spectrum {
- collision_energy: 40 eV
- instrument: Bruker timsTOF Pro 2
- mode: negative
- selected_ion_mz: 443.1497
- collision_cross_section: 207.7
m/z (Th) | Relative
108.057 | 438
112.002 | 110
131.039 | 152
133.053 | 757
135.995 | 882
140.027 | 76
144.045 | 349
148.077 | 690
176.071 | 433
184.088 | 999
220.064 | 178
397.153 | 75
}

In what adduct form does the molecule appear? [M+HCOO]-. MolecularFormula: C21H23ClN4O2. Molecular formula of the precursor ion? C22H24ClN4O4-. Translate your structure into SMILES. COCc1ccccc1CNC(=O)NC(c1ccc(Cl)cc1)c1nccn1C.
